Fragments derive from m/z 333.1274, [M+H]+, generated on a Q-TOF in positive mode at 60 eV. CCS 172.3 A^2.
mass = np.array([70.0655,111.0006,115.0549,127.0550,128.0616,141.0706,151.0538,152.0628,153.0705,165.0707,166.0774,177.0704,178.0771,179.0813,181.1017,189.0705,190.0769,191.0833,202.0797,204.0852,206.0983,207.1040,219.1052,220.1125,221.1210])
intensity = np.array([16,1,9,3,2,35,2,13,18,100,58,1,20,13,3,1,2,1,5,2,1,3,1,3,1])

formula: C17H20N2O3S
smiles: CNS(=O)(=O)CC(=O)N1CCCC1c1cccc2ccccc12
